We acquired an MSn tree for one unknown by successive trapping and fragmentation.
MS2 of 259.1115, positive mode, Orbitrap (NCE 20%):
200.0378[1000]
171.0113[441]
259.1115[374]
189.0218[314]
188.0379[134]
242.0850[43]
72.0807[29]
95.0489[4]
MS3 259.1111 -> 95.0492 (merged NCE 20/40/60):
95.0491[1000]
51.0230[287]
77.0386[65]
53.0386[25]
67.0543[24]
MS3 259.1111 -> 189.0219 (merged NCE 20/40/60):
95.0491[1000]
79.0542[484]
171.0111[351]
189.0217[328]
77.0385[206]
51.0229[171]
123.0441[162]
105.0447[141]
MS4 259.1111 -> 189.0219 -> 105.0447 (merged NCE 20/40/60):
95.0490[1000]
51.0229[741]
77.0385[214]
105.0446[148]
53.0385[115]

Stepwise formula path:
C11H19N2O3S+ -(C5H12N2O2S)-> C6H7O+
How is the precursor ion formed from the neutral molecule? [M+H]+. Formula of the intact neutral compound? C11H18N2O3S. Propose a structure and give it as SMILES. COc1ccccc1S(=O)(=O)NCCC(C)N.
